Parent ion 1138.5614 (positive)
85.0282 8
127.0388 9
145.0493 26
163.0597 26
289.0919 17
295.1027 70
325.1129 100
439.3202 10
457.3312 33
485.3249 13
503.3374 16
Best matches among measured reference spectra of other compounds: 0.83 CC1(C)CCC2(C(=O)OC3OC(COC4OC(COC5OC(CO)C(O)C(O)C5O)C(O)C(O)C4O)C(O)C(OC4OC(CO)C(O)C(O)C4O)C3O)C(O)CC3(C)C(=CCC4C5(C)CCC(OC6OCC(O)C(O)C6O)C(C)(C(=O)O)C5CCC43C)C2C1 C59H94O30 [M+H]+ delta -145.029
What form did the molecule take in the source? [M+NH4]+
Determine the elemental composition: C53H84O25
Major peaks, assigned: 163.0597 C6H11O5+; 145.0493 C6H9O4+; 127.0388 C6H7O3+; 85.0282 C4H5O2+
Superclass/class: Lipids and lipid-like molecules > Prenol lipids > Terpene glycosides
Structure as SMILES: CC1(C)CCC2(C(=O)OC3OC(COC4OC(CO)C(O)C(O)C4O)C(O)C(OC4OC(CO)C(O)C(O)C4O)C3O)C(O)CC3(C)C(=CCC4C5(C)CCC(OC6OCC(O)C(O)C6O)C(C)(C(=O)O)C5CCC43C)C2C1
What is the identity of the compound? Saponarioside G
Family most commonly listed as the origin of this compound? Caryophyllaceae
Which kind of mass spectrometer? Orbitrap ID-X
Energy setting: NCE 15%
